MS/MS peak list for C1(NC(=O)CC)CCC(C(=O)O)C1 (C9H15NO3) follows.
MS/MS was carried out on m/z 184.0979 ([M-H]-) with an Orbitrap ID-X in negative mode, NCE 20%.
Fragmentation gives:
low abundance [<5%]: 72.0450 [C3H6NO-]. less abundant [5-30%]: 140.1078 [C8H14NO-]. abundant [>30%]: 128.0713 [C6H10NO2-], 184.0975 [C9H14NO3-].
